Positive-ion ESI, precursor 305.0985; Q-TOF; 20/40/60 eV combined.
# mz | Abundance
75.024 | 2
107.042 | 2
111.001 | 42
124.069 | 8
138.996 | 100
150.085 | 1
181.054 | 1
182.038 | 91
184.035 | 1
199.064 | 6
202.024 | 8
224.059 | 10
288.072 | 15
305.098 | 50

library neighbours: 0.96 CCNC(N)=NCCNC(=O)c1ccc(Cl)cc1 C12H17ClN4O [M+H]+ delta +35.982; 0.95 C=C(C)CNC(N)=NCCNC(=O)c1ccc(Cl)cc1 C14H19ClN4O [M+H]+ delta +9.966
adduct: [M+H]+
neutral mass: 304.0902
formula: C12H15ClF2N4O
fragments: 288.072 C12H13ClF2N3O+; 224.059 C10H11ClN3O+; 182.038 C9H9ClNO+; 138.996 C7H4ClO+; 124.069 C3H8F2N3+
smiles: NC(=NCCNC(=O)c1ccc(Cl)cc1)NCC(F)F
